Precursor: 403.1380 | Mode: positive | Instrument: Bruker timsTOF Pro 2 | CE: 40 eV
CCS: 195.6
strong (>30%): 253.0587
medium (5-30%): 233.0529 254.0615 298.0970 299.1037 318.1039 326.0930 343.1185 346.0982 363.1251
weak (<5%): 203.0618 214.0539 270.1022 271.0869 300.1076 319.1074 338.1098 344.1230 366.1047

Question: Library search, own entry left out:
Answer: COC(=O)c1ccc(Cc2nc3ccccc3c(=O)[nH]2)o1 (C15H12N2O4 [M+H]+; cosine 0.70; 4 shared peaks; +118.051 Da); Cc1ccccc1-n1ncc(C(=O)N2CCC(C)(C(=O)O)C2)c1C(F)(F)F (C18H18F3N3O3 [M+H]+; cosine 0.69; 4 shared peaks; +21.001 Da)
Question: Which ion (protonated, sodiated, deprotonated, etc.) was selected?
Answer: [M+H]+
Question: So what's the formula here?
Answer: C20H17F3N4O2
Question: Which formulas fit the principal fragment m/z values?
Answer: 346.0982 C20H13FN3O2+; 343.1185 C20H15N4O2+; 318.1039 C19H13FN3O+; 298.0970 C19H12N3O+; 253.0587 C12H8F3N2O+
Question: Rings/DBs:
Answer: 13
Question: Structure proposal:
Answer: Cc1ccccc1-n1ncc(C(=O)Nc2ccc(CC(N)=O)cc2)c1C(F)(F)F
